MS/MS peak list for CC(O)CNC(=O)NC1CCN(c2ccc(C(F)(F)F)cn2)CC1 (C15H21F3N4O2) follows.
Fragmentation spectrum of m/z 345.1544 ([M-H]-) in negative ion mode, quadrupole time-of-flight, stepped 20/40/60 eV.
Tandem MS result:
244.107 999
100.040 545
345.154 412
161.033 290
100.044 80
270.087 62
161.038 59
94.009 46
